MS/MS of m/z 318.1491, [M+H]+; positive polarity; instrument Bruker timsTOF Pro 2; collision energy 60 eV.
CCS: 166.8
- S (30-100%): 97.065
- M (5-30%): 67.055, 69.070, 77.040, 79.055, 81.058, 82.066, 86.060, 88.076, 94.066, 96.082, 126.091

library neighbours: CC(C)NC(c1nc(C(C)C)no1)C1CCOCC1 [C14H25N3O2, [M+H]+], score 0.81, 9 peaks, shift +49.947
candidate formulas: C8H18F3N7O3 (-1.6 ppm), C13H23N3O4S (+2.8 ppm), C16H20ClN5 (+3.5 ppm), C11H26ClFN3O2P (-5.3 ppm), C10H21F2N3O6 (+6.2 ppm); 41 CHNOPSFCl formulas within 10 ppm
formula: C13H23N3O4S
precursor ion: C13H24N3O4S+
smiles: C1OCCC12CCN(S(=O)(=O)N(CCC#N)CCOC)C2
name: 3-[(2-methoxyethyl)({2-oxa-7-azaspiro[4.4]nonane-7-sulfonyl})amino]propanenitrile
